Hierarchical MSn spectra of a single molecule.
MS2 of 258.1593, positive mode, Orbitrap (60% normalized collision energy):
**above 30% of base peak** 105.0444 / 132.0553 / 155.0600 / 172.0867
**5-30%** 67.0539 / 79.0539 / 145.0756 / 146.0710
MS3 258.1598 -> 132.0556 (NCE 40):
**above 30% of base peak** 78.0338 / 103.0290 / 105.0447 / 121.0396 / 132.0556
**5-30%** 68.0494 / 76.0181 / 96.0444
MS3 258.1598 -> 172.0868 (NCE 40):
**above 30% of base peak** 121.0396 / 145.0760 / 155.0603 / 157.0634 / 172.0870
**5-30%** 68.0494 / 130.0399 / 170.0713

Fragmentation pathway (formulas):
C15H20N3O+ -(C8H14O)-> C7H6N3+
C15H20N3O+ -(C5H10O)-> C10H10N3+
ADDUCT	[M+H]+
FORMULA	C15H19N3O
SMILES	N1(c2ncccc2C#N)CCCC1C1CCCOC1
